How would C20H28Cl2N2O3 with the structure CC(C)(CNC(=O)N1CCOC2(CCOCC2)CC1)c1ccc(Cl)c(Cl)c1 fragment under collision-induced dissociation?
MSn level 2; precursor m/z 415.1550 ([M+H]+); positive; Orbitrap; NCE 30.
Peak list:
major (> 30 %)	74.0598
moderate (5–30 %)	172.1333 / 62.0598 / 56.0493
